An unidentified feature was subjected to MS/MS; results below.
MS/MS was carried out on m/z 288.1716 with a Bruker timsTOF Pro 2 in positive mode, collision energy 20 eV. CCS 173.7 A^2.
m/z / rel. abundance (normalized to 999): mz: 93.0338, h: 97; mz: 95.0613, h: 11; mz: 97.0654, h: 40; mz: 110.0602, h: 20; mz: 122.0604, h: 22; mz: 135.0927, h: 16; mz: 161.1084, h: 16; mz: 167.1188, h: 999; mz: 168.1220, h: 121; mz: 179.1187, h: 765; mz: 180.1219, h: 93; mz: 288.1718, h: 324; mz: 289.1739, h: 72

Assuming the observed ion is [M+H]+, M is 288.1716 - 1.0073 = 287.1643 Da.
We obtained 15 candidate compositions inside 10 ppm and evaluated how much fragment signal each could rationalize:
C13H22FN3O3 -0.7 ppm, 87%
C16H21N3O2 +3.3 ppm, 87%
C13H25N3O2S -8.4 ppm, 87%
Fragment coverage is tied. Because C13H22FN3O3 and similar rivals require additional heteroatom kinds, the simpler C16H21N3O2 is chosen (+3.3 ppm; RDBE 8).
The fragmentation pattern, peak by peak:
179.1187 C10H15N2O+, loss of C6H7NO
167.1188 C9H15N2O+, loss of C7H7NO
97.0654 C6H9O+, loss of C10H13N3O
93.0338 C6H5O+, loss of C10H17N3O
These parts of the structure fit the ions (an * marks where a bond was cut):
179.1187 *CC1CCCOC1c1ccnn1C
167.1188 *C1CCCOC1c1ccnn1C
97.0654 *CC1CCCOC1*
93.0338 *C(=O)C#CC1CC1
The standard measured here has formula C16H21N3O2 and structure C(#CC(=O)NCC1CCCOC1c1ccnn1C)C1CC1.
